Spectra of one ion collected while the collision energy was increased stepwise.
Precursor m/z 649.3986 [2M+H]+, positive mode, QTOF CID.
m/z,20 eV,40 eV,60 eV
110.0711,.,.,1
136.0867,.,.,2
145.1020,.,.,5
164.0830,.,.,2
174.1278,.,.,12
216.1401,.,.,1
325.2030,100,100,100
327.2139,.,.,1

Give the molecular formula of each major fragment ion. 325.2030 C19H25N4O+, 174.1278 C12H16N+
Elemental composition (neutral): C19H24N4O
Structure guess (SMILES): Cc1nnc2n1CC(C(=O)N1CC(C)CC1c1ccccc1)CC2
